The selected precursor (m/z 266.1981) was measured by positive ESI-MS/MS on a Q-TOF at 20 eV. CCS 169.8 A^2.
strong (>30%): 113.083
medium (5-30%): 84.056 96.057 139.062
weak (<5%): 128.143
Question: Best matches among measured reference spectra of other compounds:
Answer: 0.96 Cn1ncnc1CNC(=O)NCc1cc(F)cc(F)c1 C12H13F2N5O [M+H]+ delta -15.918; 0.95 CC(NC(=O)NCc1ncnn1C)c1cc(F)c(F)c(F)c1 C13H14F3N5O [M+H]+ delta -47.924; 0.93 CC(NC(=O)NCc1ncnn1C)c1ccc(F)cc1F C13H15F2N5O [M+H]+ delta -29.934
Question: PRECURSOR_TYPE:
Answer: [M+H]+
Question: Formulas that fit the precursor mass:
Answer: C13H23N5O (+2.1 ppm), C10H24FN5O2 (-2.2 ppm), C12H28ClN3O (-4.8 ppm), C12H27NO5 (+7.2 ppm); 5 CHNOPSFCl formulas within 10 ppm
Question: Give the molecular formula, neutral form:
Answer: C13H23N5O
Question: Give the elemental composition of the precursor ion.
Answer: C13H24N5O+
Question: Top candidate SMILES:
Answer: CC1CC(C)CC(NC(=O)NCc2ncnn2C)C1
Question: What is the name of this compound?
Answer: 1-(3,5-dimethylcyclohexyl)-3-[(1-methyl-1H-1,2,4-triazol-5-yl)methyl]urea
